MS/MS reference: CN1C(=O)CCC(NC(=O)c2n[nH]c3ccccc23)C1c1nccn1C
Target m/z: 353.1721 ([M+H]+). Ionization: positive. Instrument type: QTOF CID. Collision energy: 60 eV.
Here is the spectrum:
145.041 : 999 (C8H5N2O+) | 90.034 : 161 (C6H4N+) | 117.046 : 135 (C7H5N2+) | 150.103 : 117 (C8H12N3+) | 83.061 : 111 (C4H7N2+) | 109.077 : 97 (C6H9N2+) | 178.098 : 67 (C9H12N3O+) | 133.076 : 64 (C8H9N2+) | 89.039 : 59 | 96.069 : 54 (C5H8N2+) | 95.061 : 52 (C5H7N2+) | 176.082 : 47 (C9H10N3O+) | 123.092 : 45 (C7H11N2+) | 127.087 : 37 (C6H11N2O+) | 136.088 : 35 (C7H10N3+) | 164.119 : 34 (C9H14N3+) | 97.076 : 26 (C5H9N2+) | 110.061 : 24 (C6H8NO+) | 123.056 : 23 (C6H7N2O+) | 138.103 : 23 (C7H12N3+)
CCS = 186.2
